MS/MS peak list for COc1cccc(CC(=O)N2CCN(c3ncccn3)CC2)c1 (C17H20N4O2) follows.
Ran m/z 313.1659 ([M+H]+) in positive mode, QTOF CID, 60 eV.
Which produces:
[77.039, 18][C6H5+] [78.046, 14][C6H6+] [79.029, 10][C4H3N2+] [80.049, 16][C5H6N+] [81.044, 5][C4H5N2+]
[91.055, 57][C7H7+] [95.061, 17][C5H7N2+] [96.056, 10][C4H6N3+] [106.042, 9][C5H4N3+] [121.065, 62][C8H9O+]
[122.072, 100][C6H8N3+] [148.087, 7][C8H10N3+]
CCS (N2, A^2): 168.5
